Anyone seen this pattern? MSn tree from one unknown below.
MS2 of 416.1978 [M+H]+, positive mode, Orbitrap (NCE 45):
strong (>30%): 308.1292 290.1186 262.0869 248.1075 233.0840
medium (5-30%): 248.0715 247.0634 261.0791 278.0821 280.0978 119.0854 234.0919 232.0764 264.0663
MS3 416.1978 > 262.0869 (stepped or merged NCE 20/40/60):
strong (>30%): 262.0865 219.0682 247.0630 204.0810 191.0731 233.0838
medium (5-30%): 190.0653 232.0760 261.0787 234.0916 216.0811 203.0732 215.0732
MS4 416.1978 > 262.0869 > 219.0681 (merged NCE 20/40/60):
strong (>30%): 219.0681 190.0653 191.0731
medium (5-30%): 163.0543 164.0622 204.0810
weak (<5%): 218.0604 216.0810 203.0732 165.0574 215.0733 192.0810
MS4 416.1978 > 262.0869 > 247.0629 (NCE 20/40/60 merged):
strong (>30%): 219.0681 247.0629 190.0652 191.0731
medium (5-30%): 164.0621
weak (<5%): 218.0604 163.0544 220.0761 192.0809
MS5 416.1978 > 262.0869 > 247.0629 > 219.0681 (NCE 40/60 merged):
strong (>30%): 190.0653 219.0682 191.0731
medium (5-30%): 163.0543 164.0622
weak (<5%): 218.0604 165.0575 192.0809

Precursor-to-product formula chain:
C25H26N3O3+ -(C8H14N2O)-> C17H12NO2+ -(C2H3O)-> C15H9NO+
C25H26N3O3+ -(C8H14N2O)-> C17H12NO2+ -(CH3)-> C16H9NO2+ -(CO)-> C15H9NO+
{"formula": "C25H25N3O3", "smiles": "CCOc1cc(C(Nc2cc(C)ccn2)c2ccc3cccnc3c2O)ccc1OC"}
